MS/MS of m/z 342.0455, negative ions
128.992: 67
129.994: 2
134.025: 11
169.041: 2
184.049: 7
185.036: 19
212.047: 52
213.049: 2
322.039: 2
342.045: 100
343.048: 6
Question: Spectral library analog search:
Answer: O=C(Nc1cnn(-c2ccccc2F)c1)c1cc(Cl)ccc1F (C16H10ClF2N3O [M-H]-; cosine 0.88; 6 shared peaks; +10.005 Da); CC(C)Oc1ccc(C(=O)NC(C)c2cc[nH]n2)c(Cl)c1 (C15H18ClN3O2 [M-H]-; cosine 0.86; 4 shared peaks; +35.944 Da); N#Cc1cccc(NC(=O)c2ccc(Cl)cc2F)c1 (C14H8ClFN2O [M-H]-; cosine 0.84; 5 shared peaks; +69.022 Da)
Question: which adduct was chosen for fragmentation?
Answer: [M-H]-
Question: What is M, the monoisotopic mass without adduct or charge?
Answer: 343.0524
Question: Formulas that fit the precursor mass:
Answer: C17H11ClFN3O2 (+1.1 ppm), C20H10ClN3O (+4.5 ppm), C14H17NO5S2 (-5.9 ppm), C14H11F2NO7 (+7.0 ppm); 98 CHNOPSFCl formulas within 10 ppm
Question: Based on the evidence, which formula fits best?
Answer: C17H11ClFN3O2
Question: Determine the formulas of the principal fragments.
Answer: 212.047 C11H6N3O2-; 134.025 C7H4NO2-; 128.992 C6H3ClF-
Question: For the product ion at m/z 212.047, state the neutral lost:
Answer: C6H4ClF
Question: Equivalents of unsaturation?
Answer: 13
Question: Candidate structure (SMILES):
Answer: O=C(Nc1cccc(Oc2cccnn2)c1)c1cc(Cl)ccc1F
Question: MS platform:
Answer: Bruker timsTOF Pro 2
Question: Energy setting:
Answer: 20/40/60 eV combined
Question: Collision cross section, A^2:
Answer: 181.3
